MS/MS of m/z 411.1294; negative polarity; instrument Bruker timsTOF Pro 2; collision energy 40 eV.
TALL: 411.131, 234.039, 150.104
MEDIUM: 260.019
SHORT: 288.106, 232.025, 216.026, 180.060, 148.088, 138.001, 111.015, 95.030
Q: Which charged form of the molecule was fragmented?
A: [M-H]-
Q: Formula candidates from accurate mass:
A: C17H26F2O7S (-0.1 ppm), C21H21FN4O2S (-0.6 ppm), C16H18F6N4O2 (+8.0 ppm); 190 CHNOPSFCl formulas within 10 ppm
Q: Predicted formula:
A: C21H21FN4O2S
Q: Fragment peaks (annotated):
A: 260.019 C13H7FNO2S-; 234.039 C12H9FNOS-; 150.104 C8H12N3-
Q: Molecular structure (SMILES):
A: Cc1cc(NC(=O)c2cccc(F)c2)sc1C(=O)N1CCCC(c2ncc[nH]2)C1
Q: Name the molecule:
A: 3-fluoro-N-{5-[3-(1H-imidazol-2-yl)piperidine-1-carbonyl]-4-methylthiophen-2-yl}benzamide
